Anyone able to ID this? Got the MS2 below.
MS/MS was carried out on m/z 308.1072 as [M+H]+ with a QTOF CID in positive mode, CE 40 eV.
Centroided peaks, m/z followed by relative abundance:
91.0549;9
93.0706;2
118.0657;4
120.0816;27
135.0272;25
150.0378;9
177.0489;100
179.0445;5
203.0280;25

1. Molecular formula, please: C14H17N3O3S
2. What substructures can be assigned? alcohol, urea, benzene ring, thiazole
3. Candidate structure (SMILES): N(C(=O)NC(C)(CO)CO)c1ncc(-c2ccccc2)s1
